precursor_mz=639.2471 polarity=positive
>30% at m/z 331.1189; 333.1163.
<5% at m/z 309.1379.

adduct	[2M+Na]+
neutral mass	308.1292
formula	C16H21ClN2O2
instrument	Bruker timsTOF Pro 2
collision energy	20 eV
ccs	246.1
